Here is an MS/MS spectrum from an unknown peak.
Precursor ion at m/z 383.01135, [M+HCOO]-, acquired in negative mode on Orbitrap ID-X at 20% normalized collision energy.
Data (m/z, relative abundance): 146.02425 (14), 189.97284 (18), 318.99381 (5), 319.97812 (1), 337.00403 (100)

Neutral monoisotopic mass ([M+HCOO]-): 383.01135 - 44.9982 = 338.0131 Da
Accurate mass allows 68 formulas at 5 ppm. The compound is C14H11ClN2O4S (+1.0 ppm, 10 rings plus double bonds).
The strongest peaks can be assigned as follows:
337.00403 C14H10ClN2O4S-, loss of formic acid from the adduct (CH2O2)
318.99381 C14H8ClN2O3S-, loss of CH4O3
189.97284 C6H5ClNO2S-, loss of C9H7NO4
146.02425 C8H4NO2-, loss of C7H8ClNO4S
On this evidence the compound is chlorthalidone (C14H11ClN2O4S), SMILES NS(=O)(=O)c1cc(C2(O)NC(=O)c3ccccc32)ccc1Cl.
